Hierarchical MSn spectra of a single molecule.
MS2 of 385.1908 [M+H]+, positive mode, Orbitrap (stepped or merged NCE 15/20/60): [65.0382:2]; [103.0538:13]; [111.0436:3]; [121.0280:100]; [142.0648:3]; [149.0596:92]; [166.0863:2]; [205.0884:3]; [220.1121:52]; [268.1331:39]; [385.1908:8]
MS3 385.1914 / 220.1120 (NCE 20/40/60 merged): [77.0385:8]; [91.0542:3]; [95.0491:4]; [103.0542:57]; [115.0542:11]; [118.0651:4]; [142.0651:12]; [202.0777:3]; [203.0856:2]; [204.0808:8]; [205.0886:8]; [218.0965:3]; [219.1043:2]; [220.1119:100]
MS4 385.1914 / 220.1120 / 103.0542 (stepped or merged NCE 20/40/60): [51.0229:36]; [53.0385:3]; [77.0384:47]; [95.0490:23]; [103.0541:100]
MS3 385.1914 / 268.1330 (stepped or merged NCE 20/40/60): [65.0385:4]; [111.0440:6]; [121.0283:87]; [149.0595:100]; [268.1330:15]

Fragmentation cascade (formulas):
C25H25N2O2+, minus C9H11NO2 gives C16H14N+, minus C8H7N gives C8H7+
C25H25N2O2+, minus C8H7N gives C17H18NO2+
FORMULA	C25H24N2O2
SMILES	CCOc1ccc(C(=O)NCC(c2ccccc2)c2c[nH]c3ccccc23)cc1
